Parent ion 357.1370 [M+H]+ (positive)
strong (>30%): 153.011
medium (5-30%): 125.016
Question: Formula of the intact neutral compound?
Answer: C20H21ClN2O2
Question: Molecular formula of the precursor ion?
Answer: C20H22ClN2O2+
Question: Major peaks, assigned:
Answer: 153.011 C8H6ClO+; 125.016 C7H6Cl+
Question: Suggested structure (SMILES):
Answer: Cc1ccc(C(=O)N2CCC(C(=O)N(C)c3ccccc3)C2)c(Cl)c1
Question: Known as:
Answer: 1-(2-chloro-4-methylbenzoyl)-N-methyl-N-phenylpyrrolidine-3-carboxamide
Question: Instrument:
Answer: Bruker timsTOF Pro 2
Question: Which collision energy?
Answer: 40 eV
Question: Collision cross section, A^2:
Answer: 185.6
